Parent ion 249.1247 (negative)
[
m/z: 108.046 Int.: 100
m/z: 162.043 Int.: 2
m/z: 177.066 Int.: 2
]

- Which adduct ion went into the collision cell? [M-H]-
- What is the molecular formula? C13H18N2O3
- Write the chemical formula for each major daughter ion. 108.046 C6H6NO-
- Name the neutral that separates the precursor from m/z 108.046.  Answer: C7H11NO2
- Which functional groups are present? amide; alcohol; pyridine
- Identify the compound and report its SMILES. Cc1cc(O)nc(C(=O)NC2CC(O)C2(C)C)c1
- Instrument: Bruker timsTOF Pro 2
- Collision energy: 40 eV
- Collision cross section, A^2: 165.0
